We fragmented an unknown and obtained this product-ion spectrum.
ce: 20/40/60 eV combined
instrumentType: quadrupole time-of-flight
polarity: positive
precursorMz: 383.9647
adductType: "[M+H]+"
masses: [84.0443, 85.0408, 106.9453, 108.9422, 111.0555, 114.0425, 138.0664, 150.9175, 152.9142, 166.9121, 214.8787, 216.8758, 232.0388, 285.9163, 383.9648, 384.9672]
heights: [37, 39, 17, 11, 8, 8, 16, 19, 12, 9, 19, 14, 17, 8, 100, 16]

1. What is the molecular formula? C11H11Cl2N3O4S2
2. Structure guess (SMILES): Cc1nnc(C2CN(S(=O)(=O)c3cc(Cl)sc3Cl)CCO2)o1
